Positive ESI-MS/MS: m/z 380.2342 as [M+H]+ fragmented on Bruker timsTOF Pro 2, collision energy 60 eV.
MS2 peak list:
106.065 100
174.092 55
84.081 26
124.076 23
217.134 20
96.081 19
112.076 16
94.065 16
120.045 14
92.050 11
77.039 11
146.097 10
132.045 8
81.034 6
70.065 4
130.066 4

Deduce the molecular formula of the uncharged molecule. C23H29N3O2. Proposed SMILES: CC(C)N(C(=O)CN1CCCC(C(=O)Nc2ccccc2)C1)c1ccccc1.
